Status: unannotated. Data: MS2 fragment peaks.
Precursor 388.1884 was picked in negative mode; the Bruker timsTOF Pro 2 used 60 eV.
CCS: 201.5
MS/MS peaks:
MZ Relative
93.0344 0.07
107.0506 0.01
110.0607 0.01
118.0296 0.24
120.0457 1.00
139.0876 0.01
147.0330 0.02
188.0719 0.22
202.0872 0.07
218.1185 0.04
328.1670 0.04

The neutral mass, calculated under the [M-H]- assumption, is 388.1884 + 1.0073 = 389.1957 Da.
Taking C20H27N3O5 from the 73 candidates at 10 ppm (+1.6 ppm error, RDBE 9).
Observed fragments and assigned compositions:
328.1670 C18H22N3O3-, loss of C2H4O2
218.1185 C13H16NO2-, loss of C7H10N2O3
202.0872 C12H12NO2-, loss of C8H14N2O3
188.0719 C11H10NO2-, loss of C9H16N2O3
120.0457 C7H6NO-, loss of C13H20N2O4
118.0296 C7H4NO-, loss of C13H22N2O4
93.0344 C6H5O-, loss of C14H21N3O4
Pieces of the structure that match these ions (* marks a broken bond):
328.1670 *Oc1ccc(C(*)NC(=O)C2CCCN(C(=O)N3CCCC3)C2)cc1
93.0344 *Oc1ccc(*)cc1
Our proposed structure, COc1ccc(C(NC(=O)C2CCCN(C(=O)N3CCCC3)C2)C(=O)O)cc1, matches the formula C20H27N3O5.
